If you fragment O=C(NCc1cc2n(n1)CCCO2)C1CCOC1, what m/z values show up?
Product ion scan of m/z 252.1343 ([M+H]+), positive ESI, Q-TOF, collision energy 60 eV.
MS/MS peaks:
strong (>30%): 137.0718
medium (5-30%): 97.0405 80.0140
weak (<5%): 109.0408 71.0613
